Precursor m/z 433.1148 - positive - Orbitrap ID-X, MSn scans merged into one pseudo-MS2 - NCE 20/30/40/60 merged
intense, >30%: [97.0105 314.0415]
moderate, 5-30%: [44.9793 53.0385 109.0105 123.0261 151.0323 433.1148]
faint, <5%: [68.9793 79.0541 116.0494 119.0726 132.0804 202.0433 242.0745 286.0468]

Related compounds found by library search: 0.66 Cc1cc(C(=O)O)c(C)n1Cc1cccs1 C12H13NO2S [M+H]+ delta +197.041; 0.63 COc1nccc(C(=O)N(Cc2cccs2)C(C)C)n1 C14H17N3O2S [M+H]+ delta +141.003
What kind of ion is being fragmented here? [M+H]+
State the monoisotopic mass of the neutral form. 432.1079
What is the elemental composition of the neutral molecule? C23H20N4OS2
DBE: 16
Q: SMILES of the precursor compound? O=C(CSc1nnc(Cc2cccs2)n1-c1ccccc1)N1CCc2ccccc21
